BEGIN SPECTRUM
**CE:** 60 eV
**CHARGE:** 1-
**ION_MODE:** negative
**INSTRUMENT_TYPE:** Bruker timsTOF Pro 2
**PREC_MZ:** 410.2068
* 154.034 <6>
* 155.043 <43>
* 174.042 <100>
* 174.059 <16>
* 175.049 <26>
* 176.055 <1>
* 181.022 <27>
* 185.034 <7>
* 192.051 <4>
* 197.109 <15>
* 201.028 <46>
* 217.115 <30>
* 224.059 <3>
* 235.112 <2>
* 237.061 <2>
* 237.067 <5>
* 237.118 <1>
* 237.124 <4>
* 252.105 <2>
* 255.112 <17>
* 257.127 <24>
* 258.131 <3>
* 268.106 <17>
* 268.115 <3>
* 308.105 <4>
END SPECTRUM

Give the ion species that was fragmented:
[M-H]-
Empirical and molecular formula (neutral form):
C21H28F3N3O2
Structure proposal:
CC(=O)N1CCC(C(=O)Nc2cc(C(F)(F)F)ccc2NC2CCCCC2)CC1
